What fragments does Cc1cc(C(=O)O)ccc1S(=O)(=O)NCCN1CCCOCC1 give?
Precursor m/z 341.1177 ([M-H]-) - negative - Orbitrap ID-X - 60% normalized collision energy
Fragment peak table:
strong (>30%): 63.962 [O2S-] 64.970 [HO2S-] 207.081 [C7H15N2O3S-]
medium (5-30%): 106.066 154.009 [C7H6O2S-] 155.017 [C7H7O2S-] 170.028 [C7H8NO2S-] 189.070 [C7H13N2O2S-]
weak (<5%): 48.975 [HOS-] 79.981 [H2NO2S-] 88.994 [C2H3NOS-] 91.055 [C7H7-]
